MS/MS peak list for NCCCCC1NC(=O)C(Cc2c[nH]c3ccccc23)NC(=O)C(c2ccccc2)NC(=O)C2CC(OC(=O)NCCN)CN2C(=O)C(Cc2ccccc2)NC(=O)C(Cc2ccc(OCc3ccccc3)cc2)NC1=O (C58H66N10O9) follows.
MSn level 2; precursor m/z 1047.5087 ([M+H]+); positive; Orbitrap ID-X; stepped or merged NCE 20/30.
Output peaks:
>30%:
129.1025 [C6H13N2O+] / 159.0918 [C10H11N2+] / 84.0806 / 305.1615 / 105.0659 [C3H9N2O2+] / 298.1564 / 315.1838
